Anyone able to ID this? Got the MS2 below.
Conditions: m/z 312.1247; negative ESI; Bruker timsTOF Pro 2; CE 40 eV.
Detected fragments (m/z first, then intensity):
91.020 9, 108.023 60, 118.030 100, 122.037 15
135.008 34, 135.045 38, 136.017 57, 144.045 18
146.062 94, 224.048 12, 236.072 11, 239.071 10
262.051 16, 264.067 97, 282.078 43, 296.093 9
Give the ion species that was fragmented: [M-H]-. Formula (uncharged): C18H19NO4. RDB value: 10. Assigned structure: COc1ccc(C(=O)NC2(c3ccc(OC)cc3)CC2)c(O)c1.
